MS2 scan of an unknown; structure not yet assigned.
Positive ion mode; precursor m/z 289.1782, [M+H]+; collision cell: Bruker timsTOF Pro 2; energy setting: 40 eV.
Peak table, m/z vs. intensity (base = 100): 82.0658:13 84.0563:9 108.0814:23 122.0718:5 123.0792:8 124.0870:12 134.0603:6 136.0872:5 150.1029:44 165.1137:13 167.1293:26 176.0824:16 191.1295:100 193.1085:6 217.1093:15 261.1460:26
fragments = 261.1460 C12H17N6O+, 176.0824 C9H10N3O+, 167.1293 C8H15N4+, 165.1137 C8H13N4+, 150.1029 C8H12N3+
neutral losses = C2H4 (ethylene) to 261.1460
formula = C14H20N6O
rdbe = 8
smiles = CCOc1cc(N2CCC(c3nncn3C)CC2)ncn1
